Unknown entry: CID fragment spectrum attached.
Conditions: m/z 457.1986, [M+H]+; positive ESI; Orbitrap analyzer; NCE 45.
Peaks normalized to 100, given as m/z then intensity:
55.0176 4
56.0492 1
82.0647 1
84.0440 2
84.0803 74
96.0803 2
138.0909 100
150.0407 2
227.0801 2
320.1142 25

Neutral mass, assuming [M+H]+: 457.1986 - 1.0073 = 456.1913 Da.
Candidates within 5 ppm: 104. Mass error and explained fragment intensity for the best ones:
C18H29F4N4O3P 0.0 ppm, 100%
C25H24N6O3 +0.7 ppm, 100%
C19H30Cl2N8O -1.4 ppm, 100%
C25H32N2O2S2 +1.8 ppm, 100%
C22H25FN6O4 -1.8 ppm, 100%
Rather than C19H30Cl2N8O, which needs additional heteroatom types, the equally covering C25H24N6O3 is selected (+0.7 ppm, RDBE 17).
How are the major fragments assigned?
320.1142 C17H14N5O2+, loss of C8H11NO
138.0909 C8H12NO+, loss of C17H13N5O2
84.0803 C5H10N+, loss of C20H15N5O3; tetrahydropyridinium (piperidine type)
55.0176 C3H3O+, loss of C22H22N6O2
Putative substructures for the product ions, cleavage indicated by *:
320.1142 *n1c(=O)n(-c2ccc(Oc3ccccc3)cc2)c2c(N)ncnc21
138.0909 *C1CCCN(C(=O)C=C)C1
84.0803 *C1CCCN(*)C1
55.0176 *C(=O)C=C
Note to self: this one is C=CC(=O)N1CCCC(n2c(=O)n(-c3ccc(Oc4ccccc4)cc3)c3c(N)ncnc32)C1, C25H24N6O3.
